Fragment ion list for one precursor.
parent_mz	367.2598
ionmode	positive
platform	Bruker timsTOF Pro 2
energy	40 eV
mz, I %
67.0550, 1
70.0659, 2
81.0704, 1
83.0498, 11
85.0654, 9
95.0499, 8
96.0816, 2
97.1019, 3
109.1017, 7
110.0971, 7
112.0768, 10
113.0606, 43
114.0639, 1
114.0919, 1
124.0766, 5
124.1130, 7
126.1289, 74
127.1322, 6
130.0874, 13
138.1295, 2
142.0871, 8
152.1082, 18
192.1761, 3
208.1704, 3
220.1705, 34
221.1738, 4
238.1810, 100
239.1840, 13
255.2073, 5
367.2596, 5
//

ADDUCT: [M+H]+
PRECURSOR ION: C20H35N2O4+
FORMULA: C20H34N2O4
RDBE: 5
SMILES: C1OC(C)CC1C(=O)NC(C)(C)C1CCN(C(=O)C2COC(C)C2)CC1
